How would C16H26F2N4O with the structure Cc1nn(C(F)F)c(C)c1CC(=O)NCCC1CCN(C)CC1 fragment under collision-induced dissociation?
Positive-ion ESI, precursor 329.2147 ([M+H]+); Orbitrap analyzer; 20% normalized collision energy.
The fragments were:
58.0648:3[C3H8N+] 96.0805:2[C6H10N+] 110.0961:33[C7H12N+] 122.0961:3[C8H12N+] 216.1022:2 245.1396:2 289.2028:16[C16H25N4O+] 309.2091:13[C16H26FN4O+] 329.2149:100[C16H27F2N4O+]
